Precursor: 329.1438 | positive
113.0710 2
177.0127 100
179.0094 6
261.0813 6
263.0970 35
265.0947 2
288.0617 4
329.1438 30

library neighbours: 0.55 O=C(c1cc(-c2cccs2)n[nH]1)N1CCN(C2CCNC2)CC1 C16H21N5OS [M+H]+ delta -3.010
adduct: [M+H]+
neutral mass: 328.1358
formula: C17H20N4OS
fragments: 263.0970 C12H15N4OS+; 261.0813 C12H13N4OS+; 177.0127 C8H5N2OS+
name: 1-(2-methylbut-3-yn-2-yl)-4-[5-(1H-pyrazol-3-yl)thiophene-2-carbonyl]piperazine
smiles: c1c[nH]nc1-c1ccc(C(=O)N2CCN(C(C)(C)C#C)CC2)s1
instrument: Bruker timsTOF Pro 2
collision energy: 20 eV
ccs: 181.9
